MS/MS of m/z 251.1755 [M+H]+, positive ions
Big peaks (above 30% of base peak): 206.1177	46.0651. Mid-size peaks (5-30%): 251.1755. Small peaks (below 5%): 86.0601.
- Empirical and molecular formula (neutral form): C14H22N2O2
- Proposed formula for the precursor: C14H23N2O2+
- Which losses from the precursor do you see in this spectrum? C2H7N (dimethylamine or ethylamine) to 206.1177
- Double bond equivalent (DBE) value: 5
- Superclass/class: Phenoxy compounds
- Name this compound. rivastigmine
- Annotation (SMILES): CCN(C)C(=O)Oc1cccc(C(C)N(C)C)c1
- Instrument: Orbitrap ID-X
- Which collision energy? NCE 15%
